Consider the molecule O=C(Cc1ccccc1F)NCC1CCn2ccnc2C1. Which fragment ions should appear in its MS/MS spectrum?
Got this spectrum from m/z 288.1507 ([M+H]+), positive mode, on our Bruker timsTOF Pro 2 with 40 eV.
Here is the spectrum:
# DOMINANT (>30%)
109.045 135.092 152.119
# INTERMEDIATE (5-30%)
81.045 107.061 119.061 120.069 121.076 161.095 270.141 288.151
# MINOR (<5%)
108.068 123.092 133.076 134.084
